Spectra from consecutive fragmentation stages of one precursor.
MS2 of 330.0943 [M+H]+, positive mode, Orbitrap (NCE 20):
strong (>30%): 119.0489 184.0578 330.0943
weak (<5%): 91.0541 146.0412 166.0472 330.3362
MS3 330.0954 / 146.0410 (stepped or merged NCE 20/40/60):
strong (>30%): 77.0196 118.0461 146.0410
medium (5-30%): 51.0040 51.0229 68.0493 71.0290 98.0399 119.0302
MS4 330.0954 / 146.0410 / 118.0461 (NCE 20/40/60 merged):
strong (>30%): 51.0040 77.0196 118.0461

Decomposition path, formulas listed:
C15H15F3NO4+, minus C9H9FO3 gives C6H6F2NO+, minus CO gives C5H6F2N+
Question: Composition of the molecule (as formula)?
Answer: C15H14F3NO4
Question: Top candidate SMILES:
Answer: O=C(C1COc2ccccc21)N1CCC(C(=O)O)(C(F)(F)F)C1
